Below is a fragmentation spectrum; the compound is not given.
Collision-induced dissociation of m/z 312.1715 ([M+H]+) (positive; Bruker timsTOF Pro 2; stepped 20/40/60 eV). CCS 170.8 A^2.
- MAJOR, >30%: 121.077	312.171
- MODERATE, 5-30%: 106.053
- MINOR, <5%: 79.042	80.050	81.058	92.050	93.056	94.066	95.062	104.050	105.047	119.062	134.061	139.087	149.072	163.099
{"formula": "C18H21N3O2", "smiles": "Cc1ccc2c(c1)OC(C)CN2C(=O)c1cc(N(C)C)ccn1"}
